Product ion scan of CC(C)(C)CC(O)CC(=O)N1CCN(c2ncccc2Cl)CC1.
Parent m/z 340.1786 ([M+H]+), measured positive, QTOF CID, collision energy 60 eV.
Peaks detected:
# tall, 30-100%
155.038
# medium, 5-30%
111.996,119.061,128.027,129.022,153.022
# short, 0-5%
92.050,114.011,181.053,182.049
CCS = 184.7
